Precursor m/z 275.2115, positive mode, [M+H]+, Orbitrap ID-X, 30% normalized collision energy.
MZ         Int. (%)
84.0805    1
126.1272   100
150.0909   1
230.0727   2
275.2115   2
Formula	C17H26N2O
Class	Carboxylic acids and derivatives / Amino acids, peptides, and analogues
Smiles	c1ccc(C)c(NC(=O)C2CCCCN2CCC)c1C
Name	Ropivacaine
